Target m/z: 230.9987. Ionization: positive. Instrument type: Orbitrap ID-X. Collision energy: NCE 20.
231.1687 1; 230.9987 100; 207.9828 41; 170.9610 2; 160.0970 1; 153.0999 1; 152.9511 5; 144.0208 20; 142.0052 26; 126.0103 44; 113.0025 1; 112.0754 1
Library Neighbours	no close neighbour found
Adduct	[M+H]+
Neutral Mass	229.9917
Formula	C8H7ClN2O2S
Class	Benzothiadiazines
Smiles	N1=C(C)Nc2ccc(Cl)cc2S1(=O)=O
Name	diazoxide
